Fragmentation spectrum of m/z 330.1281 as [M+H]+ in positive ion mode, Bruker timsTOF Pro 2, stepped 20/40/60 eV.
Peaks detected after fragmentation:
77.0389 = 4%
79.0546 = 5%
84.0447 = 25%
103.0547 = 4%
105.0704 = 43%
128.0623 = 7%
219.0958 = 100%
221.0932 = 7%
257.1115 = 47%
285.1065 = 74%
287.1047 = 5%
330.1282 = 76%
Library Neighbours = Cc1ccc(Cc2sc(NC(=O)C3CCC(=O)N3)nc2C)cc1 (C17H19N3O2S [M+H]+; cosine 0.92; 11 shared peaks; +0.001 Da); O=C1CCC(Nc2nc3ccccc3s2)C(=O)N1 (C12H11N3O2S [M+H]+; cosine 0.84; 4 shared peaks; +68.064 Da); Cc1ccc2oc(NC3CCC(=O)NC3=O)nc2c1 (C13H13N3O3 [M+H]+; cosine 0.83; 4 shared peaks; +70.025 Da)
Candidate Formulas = C17H19N3O2S (+3.1 ppm), C10H19F3N5O2P (-6.1 ppm), C22H19NS (-9.1 ppm), C11H24ClN3O4S (+9.8 ppm); 53 CHNOPSFCl formulas within 10 ppm
Formula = C17H19N3O2S
Precursor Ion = C17H20N3O2S+
Smiles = Cc1cccc(Cc2sc(NC(=O)C3CCC(=O)N3)nc2C)c1
